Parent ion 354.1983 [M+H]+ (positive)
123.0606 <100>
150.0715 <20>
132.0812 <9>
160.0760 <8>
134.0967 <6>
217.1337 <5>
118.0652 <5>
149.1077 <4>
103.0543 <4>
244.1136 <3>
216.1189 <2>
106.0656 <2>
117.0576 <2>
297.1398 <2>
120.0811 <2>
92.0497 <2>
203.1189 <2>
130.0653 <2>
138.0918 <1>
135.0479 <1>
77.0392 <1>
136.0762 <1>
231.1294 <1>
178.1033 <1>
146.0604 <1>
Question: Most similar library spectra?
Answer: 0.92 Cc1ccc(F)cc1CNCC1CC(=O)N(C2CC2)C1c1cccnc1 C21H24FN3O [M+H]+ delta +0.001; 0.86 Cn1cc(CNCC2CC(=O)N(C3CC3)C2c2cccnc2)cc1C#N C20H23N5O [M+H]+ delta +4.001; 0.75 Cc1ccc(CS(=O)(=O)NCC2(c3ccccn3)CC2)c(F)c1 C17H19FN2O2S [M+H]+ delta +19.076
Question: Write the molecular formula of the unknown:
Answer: C21H24FN3O
Question: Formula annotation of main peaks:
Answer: 160.0760 C10H10NO+; 150.0715 C9H9FN+; 134.0967 C9H12N+; 132.0812 C9H10N+; 123.0606 C8H8F+
Question: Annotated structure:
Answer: Cc1cc(F)ccc1CNCC1CC(=O)N(C2CC2)C1c1cccnc1
Question: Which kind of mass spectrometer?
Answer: Bruker timsTOF Pro 2
Question: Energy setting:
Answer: 40 eV
Question: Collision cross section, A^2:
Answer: 182.3
